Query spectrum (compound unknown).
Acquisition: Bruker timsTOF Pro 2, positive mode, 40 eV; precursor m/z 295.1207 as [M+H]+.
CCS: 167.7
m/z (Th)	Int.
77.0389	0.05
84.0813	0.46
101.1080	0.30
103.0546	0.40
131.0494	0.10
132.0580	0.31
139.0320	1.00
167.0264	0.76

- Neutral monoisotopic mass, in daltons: 294.1135
- Which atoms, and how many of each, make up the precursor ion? C15H20ClN2O2+
- Determine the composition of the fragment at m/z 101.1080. C5H13N2+
- Which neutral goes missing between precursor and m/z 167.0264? C6H12N2O
- Characteristic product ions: 77.0389 = phenyl
- Anyone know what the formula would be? C15H19ClN2O2
- Functional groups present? amide, primary amine, benzene ring, pyrrolidine, aryl chloride
- Annotation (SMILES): NCC1CCN(C(=O)C2COc3ccc(Cl)cc3C2)C1
- Library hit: 1-[1-(6-chloro-3,4-dihydro-2H-1-benzopyran-3-carbonyl)pyrrolidin-3-yl]methanamine
